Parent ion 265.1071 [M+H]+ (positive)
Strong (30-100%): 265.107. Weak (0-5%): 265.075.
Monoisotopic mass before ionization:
264.0998
Formula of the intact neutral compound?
C14H16O5
Which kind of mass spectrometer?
Orbitrap ID-X
Which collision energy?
NCE 20%
